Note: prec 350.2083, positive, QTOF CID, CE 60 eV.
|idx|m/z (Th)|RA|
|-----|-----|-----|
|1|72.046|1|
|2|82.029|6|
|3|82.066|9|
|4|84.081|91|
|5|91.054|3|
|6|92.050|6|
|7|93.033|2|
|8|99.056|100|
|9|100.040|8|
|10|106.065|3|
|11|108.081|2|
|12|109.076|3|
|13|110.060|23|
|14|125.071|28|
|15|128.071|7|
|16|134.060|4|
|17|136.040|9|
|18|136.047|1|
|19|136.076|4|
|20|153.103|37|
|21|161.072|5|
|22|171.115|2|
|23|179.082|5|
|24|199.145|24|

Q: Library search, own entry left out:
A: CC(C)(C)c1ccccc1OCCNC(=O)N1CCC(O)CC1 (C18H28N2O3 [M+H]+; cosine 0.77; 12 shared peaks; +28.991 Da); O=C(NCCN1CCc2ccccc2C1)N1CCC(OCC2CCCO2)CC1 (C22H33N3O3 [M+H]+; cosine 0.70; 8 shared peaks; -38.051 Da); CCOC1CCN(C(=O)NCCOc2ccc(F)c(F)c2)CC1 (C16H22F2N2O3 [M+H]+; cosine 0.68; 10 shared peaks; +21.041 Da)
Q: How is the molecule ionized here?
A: [M+H]+
Q: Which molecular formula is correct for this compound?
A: C18H27N3O4
Q: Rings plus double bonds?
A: 7
Q: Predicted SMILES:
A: CCOC1CCN(C(=O)NCCOc2cccc(NC(C)=O)c2)CC1
